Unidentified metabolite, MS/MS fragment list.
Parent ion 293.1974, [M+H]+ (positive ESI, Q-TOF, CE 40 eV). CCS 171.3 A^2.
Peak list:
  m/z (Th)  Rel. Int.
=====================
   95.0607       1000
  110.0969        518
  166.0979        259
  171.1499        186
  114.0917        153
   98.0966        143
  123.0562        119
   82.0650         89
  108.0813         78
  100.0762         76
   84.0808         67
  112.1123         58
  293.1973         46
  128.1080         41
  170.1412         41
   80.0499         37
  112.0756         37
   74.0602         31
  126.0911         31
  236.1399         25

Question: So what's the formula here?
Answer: C15H24N4O2
Question: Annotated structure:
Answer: CCN1CCC2C(C1)OCCN2C(=O)Cc1cnn(C)c1
